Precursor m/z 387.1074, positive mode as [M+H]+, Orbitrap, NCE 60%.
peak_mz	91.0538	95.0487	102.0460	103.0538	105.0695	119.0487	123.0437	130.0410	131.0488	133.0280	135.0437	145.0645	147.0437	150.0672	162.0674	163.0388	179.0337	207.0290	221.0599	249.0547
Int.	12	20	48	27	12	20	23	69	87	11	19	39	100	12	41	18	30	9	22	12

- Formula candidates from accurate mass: C20H18O8 (-0.1 ppm), C15H19ClN4O6 (+2.1 ppm), C19H16F2N4OS (-3.0 ppm), C14H28ClN2O2PS2 (-4.4 ppm), C8H22Cl2F2N8OS (+4.9 ppm); 89 CHNOPSFCl formulas within 5 ppm
- Write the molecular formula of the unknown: C20H18O8
- Formula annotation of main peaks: 162.0674 C10H10O2+; 147.0437 C9H7O2+; 131.0488 C9H7O+; 130.0410 C9H6O+; 102.0460 C8H6+
- Determine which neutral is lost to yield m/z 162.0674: C10H9O6
- Which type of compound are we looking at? Lignans, neolignans and related compounds / Coumarinolignans
- Compound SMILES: COc1cc(C2Oc3c(OC)cc4ccc(=O)oc4c3OC2CO)ccc1O
- What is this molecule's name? Cleomiscosin A
